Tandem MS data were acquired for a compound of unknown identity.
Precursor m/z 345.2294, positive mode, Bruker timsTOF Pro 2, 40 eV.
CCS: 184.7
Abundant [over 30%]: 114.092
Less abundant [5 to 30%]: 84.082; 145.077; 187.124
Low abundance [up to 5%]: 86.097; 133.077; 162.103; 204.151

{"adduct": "[M+H]+", "precursor_ion": "C19H29N4O2+", "formula": "C19H28N4O2", "groups": "amide, tertiary amine, benzene ring, morpholine, imidazole", "smiles": "c1ccc2nc(CCNC(=O)C3COCCN3CC)n(C(C)C)c2c1"}
